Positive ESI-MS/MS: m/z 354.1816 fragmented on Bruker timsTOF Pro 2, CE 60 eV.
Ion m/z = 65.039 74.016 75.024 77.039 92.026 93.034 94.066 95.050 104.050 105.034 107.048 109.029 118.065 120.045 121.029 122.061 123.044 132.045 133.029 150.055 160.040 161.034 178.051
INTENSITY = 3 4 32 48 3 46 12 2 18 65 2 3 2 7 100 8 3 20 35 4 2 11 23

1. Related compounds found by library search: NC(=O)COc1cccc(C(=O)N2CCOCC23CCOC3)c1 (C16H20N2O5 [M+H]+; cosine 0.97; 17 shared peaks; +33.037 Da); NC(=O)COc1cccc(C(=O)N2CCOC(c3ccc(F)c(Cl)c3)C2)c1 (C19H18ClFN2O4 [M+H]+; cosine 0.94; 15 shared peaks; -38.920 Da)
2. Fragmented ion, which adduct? [M+H]+
3. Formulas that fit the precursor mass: C13H23N9OS (-0.9 ppm), C20H23N3O3 (+1.1 ppm), C18H25F2N3S (+1.7 ppm), C17H24FN3O4 (-2.2 ppm), C15H29FNO5P (-6.8 ppm); 46 CHNOPSFCl formulas within 10 ppm
4. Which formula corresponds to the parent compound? C20H23N3O3
5. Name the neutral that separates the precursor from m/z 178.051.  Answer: C11H16N2
6. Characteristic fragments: 105.034 = benzoyl; 77.039 = phenyl
7. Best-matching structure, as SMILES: c1(C(=O)N2CCN(c3cccc(C)c3)CC2)cccc(OCC(N)=O)c1
8. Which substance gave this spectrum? 2-{3-[4-(3-methylphenyl)piperazine-1-carbonyl]phenoxy}acetamide
